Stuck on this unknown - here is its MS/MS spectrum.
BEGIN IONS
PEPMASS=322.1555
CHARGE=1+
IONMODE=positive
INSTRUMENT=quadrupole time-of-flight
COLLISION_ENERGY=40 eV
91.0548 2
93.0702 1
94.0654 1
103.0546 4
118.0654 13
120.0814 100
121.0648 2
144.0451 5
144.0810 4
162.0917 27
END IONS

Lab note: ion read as [M+H]+, so M = 322.1555 - 1.0073 = 321.1482 Da.
The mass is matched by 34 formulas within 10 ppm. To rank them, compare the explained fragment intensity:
C19H19N3O2 +1.5 ppm, 100%
C16H20FN3O3 -2.0 ppm, 100%
C17H24NO3P -3.6 ppm, 100%
C14H20ClN7 +4.2 ppm, 100%
Coverage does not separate C19H19N3O2 from C14H20ClN7; the formula is C19H19N3O2 (+1.5 ppm, RDBE 12).
Product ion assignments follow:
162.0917 C10H12NO+, loss of C9H8N2O
144.0810 C10H10N+, loss of C9H10N2O2
144.0451 C9H6NO+, loss of C10H14N2O
120.0814 C8H10N+, loss of C11H10N2O2
118.0654 C8H8N+, loss of C11H12N2O2
103.0546 C8H7+, loss of C11H13N3O2
Substructure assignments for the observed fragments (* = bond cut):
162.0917 *C(C)c1cccc(NC(C)=O)c1
144.0451 *C(=O)c1cc2ccccc2[nH]1
118.0654 *c1cc2ccccc2[nH]1
103.0546 *c1cccc(C(*)C)c1
Conclusion: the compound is CC(=O)Nc1cccc(C(C)NC(=O)c2cc3ccccc3[nH]2)c1, formula C19H19N3O2.
